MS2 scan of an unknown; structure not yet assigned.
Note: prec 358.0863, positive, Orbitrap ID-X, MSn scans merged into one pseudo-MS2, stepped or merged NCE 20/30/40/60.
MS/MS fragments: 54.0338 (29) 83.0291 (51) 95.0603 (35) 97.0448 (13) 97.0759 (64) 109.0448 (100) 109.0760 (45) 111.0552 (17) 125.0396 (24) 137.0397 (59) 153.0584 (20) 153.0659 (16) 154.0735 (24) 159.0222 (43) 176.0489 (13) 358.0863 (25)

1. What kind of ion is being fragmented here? [M+H]+
2. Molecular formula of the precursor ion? C14H17FN3O5S+
3. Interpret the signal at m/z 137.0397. C8H6FO+
4. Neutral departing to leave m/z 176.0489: C9H7FO3
5. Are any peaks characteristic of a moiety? 109.0448 = fluorobenzyl
6. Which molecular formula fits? C14H16FN3O5S
7. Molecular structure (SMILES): Cc1cnn(C)c1S(=O)(=O)NCC(Oc1ccc(F)cc1)C(=O)O
